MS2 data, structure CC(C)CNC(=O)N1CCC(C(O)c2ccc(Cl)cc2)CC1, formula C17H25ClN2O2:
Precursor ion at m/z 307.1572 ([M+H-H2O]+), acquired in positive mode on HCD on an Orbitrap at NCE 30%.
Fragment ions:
above 30% of base peak: 208.0888 [C12H15ClN+] | 5-30%: 70.0648 [C4H8N+]; 166.0417 [C9H9ClN+]; 206.0731 [C12H13ClN+] | below 5%: 83.0726 [C5H9N+]; 179.0618 [C11H12Cl+]
